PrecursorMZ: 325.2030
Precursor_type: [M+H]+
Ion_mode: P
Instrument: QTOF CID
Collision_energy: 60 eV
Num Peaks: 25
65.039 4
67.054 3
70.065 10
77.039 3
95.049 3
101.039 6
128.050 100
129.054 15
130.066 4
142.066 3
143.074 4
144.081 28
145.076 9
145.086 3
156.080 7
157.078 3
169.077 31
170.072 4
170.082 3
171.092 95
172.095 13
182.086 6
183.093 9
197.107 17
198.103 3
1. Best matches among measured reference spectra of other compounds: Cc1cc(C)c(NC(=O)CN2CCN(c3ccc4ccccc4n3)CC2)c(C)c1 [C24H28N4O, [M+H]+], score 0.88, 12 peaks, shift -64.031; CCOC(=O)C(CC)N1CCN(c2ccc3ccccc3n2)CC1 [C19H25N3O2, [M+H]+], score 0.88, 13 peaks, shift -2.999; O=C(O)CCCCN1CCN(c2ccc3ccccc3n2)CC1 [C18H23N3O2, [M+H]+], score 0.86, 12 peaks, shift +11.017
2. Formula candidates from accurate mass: C19H24N4O (+2.2 ppm), C9H22F2N10O (+3.4 ppm), C13H26F2N4O3 (-4.9 ppm), C12H21FN10 (+7.0 ppm), C16H30F2O2S (+7.0 ppm); 24 CHNOPSFCl formulas within 10 ppm
3. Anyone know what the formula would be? C19H24N4O
4. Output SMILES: NC1(CC(=O)N2CCN(c3ccc4ccccc4n3)CC2)CCC1
